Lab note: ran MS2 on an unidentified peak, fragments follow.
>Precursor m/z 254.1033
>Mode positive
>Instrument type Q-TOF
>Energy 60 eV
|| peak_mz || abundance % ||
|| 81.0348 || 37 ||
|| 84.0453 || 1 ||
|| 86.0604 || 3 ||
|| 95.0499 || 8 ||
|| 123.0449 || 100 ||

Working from [M+H]+: M = 254.1033 - 1.0073 = 253.0960 Da.
Tolerance 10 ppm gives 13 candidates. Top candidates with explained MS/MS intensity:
C9H16FNO6 -0.6 ppm, 100%
C12H15NO5 +4.0 ppm, 100%
C10H12FN5O2 -5.8 ppm, 100%
Result: C12H15NO5 (+4.0 ppm, RDBE 6). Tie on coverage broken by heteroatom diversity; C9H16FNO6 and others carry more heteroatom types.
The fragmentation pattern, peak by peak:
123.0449 C7H7O2+, loss of C5H9NO3
95.0499 C6H7O+, loss of C6H9NO4
81.0348 C5H5O+, loss of C7H11NO4
Substructures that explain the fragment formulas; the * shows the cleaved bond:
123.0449 *C(=O)c1cc(C)oc1C
95.0499 *c1cc(C)oc1C
Formula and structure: C12H15NO5; o1c(C)cc(C(=O)N2CCOC(C(=O)O)C2)c1C
